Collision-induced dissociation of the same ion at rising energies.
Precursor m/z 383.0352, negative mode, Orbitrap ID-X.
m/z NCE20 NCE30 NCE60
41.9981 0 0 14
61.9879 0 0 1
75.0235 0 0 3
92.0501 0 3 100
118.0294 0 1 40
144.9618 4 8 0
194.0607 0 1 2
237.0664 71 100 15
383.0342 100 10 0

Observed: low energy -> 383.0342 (C20H13Cl2N2O2-) base peak; high energy -> 92.0501 (C6H6N-) base peak.
- Which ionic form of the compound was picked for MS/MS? [M-H]-
- Annotate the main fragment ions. 237.0664 C14H9N2O2-; 118.0294 C7H4NO-; 92.0501 C6H6N-; 41.9981 CNO-
- State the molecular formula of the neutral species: C20H14Cl2N2O2
- SMILES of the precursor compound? O=C(Nc1ccccc1)c1ccc(NC(=O)c2ccc(Cl)cc2Cl)cc1
